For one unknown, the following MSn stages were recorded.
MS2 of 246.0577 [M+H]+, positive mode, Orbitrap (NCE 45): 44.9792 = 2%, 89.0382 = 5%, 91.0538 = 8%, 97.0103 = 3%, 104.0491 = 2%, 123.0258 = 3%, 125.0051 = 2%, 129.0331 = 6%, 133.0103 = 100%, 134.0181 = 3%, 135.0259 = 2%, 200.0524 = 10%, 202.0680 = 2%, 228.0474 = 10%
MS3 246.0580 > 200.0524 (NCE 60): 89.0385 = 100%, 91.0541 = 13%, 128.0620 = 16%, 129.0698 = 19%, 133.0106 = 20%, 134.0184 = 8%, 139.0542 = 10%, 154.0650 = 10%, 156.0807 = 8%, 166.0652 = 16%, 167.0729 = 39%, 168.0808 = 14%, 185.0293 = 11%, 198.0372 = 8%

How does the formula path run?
C13H12NO2S+ -(CH2O2)-> C12H10NS+
formula	C13H11NO2S
smiles	O=C(O)c1sc(C2CC2)nc1-c1ccccc1
